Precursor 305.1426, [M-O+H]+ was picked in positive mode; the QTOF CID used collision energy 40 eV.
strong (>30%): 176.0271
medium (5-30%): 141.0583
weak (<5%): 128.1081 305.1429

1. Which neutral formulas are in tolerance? C15H20N4O2S (-1.4 ppm), C15H17F5N2 (-3.0 ppm), C11H23ClF2N2O4 (-3.8 ppm), C13H25N2O3PS (-6.6 ppm); 49 CHNOPSFCl formulas within 10 ppm
2. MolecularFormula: C15H20N4O2S
3. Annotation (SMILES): n1(-c2nc(CC)cs2)cc(C(=O)N2CCCC(O)CC2)cn1
